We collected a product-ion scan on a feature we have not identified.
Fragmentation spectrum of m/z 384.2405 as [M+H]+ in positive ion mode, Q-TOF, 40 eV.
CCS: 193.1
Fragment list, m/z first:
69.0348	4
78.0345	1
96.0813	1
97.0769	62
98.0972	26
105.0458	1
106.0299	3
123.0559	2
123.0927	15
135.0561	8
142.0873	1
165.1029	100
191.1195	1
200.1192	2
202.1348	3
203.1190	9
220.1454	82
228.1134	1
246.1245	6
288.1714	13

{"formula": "C21H29N5O2", "smiles": "Cc1cc(C)n(C(C)CC(=O)N2CCC(CNC(=O)c3ccccn3)CC2)n1", "name": "N-({1-[3-(3,5-dimethyl-1H-pyrazol-1-yl)butanoyl]piperidin-4-yl}methyl)pyridine-2-carboxamide"}
